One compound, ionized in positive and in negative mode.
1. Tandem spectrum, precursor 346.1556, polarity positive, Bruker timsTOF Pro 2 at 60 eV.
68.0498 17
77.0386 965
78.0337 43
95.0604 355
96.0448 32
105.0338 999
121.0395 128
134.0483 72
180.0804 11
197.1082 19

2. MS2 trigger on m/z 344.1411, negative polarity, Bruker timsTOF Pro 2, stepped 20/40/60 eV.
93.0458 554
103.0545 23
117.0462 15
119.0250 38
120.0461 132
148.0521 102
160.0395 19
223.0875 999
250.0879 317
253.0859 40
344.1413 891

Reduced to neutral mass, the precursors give 345.1483 from 346.1556 as [M+H]+; 345.1484 from 344.1411 as [M-H]-.
Which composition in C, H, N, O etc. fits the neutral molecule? C21H19N3O2
Give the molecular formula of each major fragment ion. from the [M+H]+ precursor, 134.0483 C7H6N2O+, 121.0395 C6H5N2O+, 105.0338 C7H5O+, 95.0604 C5H7N2+, 77.0386 C6H5+
Predicted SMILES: O=C(NC(Cc1ccccc1)C(=O)Nc1cccnc1)c1ccccc1
